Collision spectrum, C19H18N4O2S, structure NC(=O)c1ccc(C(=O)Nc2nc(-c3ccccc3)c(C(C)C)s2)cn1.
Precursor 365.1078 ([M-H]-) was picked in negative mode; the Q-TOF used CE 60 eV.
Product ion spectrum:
+++ (over 30%): 146.036
++ (5 to 30%): 78.035 189.042 201.049
+ (up to 5%): 103.030 167.061 306.069
